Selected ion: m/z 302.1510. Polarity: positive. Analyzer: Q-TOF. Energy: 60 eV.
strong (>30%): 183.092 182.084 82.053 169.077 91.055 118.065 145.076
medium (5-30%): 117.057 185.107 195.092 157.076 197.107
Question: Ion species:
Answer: [M+H]+
Question: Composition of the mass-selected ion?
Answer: C16H20N3O3+
Question: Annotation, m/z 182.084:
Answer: C12H10N2+
Question: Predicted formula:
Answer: C16H19N3O3
Question: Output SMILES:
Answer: O=C(NCCO)C1CCOC1c1nccn1-c1ccccc1
